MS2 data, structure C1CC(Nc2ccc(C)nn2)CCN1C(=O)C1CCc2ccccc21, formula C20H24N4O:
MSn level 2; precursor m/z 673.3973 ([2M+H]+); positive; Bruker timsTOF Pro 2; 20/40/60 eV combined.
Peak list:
Major (above 30% of base peak): m/z 337.203 [C20H25N4O+]
Moderate (5-30%): m/z 117.071 [C9H9+],193.145 [C10H17N4+]
Minor (below 5%): m/z 84.081 [C5H10N+],110.072 [C5H8N3+]
CCS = 251.6
